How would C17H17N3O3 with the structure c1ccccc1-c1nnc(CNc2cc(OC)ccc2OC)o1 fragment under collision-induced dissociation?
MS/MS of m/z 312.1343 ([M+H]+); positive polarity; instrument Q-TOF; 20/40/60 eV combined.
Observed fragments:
166.0869 = 100
151.0630 = 50
150.0555 = 47
138.0555 = 16
312.1343 = 12
121.0527 = 11
153.0785 = 11
147.0557 = 10
Ion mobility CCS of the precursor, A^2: 176.4
